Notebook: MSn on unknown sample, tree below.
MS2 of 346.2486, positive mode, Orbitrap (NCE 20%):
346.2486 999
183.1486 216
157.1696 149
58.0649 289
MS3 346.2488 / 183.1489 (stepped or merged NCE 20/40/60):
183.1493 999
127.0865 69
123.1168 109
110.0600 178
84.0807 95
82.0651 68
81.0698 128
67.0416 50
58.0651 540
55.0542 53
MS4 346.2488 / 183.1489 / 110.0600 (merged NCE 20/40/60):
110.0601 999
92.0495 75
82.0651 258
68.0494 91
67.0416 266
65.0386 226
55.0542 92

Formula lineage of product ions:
C20H32N3O2+, minus C10H13NO gives C10H19N2O+, minus C4H11N gives C6H8NO+
adduct: [M+H]+
formula: C20H31N3O2
smiles: N(C(=O)NC1CC(C)(C)NC(C)(C)C1)C1CCCOc2ccccc21
